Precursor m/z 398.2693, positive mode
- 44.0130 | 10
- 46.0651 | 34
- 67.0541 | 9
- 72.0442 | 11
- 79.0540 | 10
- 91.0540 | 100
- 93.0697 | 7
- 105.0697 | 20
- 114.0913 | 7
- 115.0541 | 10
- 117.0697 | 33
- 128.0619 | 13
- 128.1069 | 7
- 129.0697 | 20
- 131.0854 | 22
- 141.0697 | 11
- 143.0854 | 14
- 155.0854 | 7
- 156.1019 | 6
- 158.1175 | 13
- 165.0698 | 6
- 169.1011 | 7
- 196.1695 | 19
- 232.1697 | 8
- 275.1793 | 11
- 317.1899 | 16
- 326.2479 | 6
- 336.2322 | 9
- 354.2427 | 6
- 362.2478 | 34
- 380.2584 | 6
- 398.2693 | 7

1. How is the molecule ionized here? [M+H-H2O]+
2. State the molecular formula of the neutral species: C25H37NO4
3. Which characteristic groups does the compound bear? amide, alcohol, benzene ring
4. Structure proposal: CCNC(=O)CCCC=CCC1C(O)CC(O)C1C=CC(O)CCc1ccccc1
5. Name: Bimatoprost
6. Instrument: Orbitrap ID-X, MSn scans merged into one pseudo-MS2
7. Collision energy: stepped or merged NCE 15/20/40/60
